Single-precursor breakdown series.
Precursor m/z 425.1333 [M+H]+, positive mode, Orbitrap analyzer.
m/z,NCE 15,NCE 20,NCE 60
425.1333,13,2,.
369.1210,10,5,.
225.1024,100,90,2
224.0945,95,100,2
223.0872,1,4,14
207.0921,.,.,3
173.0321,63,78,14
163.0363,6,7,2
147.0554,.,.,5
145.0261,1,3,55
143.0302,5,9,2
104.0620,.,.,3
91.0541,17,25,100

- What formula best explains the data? C21H15F3N6O
- Structure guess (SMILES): O=C(c1nnn(-c2ccc(C(F)(F)F)cc2)n1)N(Cc1ccccc1)c1ccccn1
